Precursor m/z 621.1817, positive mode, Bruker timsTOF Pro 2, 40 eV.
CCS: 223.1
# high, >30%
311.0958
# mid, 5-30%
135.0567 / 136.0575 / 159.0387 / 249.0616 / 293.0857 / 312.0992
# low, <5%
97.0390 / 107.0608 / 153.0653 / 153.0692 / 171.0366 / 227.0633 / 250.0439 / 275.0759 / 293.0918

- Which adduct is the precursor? [2M+H]+
- Candidate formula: C13H12F2N4O3
- Structure, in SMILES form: O=C(NC1COCC1Oc1cn[nH]c1)c1ncc(F)cc1F
